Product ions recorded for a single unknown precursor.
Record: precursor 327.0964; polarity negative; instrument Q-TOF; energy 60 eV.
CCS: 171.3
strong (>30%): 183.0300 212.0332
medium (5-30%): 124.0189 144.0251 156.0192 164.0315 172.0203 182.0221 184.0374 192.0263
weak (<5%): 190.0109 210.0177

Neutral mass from [M-H]-: 327.0964 + 1.0073 = 328.1037 Da.
Formula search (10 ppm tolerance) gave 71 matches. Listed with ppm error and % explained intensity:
C15H15F3N2O3 +0.6 ppm, 100%
C13H12N8O3 +1.3 ppm, 96%
C11H14F2N8S +2.0 ppm, 95%
C11H25N2O3PS2 -2.3 ppm, 98%
C11H22FN2O4PS +4.5 ppm, 98%
Preferred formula C15H15F3N2O3 -- +0.6 ppm, RDBE 8, strongest fragment support.
Taking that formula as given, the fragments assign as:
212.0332 C10H5F3NO-, loss of C5H9NO2
184.0374 C9H5F3N-, loss of C6H9NO3
183.0300 C9H4F3N-, loss of C6H10NO3
182.0221 C9H3F3N-, loss of C6H11NO3
172.0203 C10H3FNO-, loss of C5H11F2NO2
164.0315 C9H4F2N-, loss of C6H10FNO3
124.0189 C9H2N-, loss of C6H12F3NO3
All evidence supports C15H15F3N2O3 with the connectivity CC(CO)N(C)C(=O)c1cc2ccc(C(F)(F)F)cc2[nH]c1=O.
